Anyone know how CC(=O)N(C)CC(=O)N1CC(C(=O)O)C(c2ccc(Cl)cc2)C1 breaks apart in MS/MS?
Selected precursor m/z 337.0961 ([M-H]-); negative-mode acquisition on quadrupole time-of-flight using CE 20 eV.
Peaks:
- TALL (over 30%): 129.067 [C5H9N2O2-],151.032 [C9H8Cl-],224.049 [C11H11ClNO2-],337.098 [C16H18ClN2O4-]
- MEDIUM (5 to 30%): 87.058 [C3H7N2O-],293.107 [C15H18ClN2O2-]
- SHORT (up to 5%): 251.096 [C13H16ClN2O-]
Collision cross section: 184.2
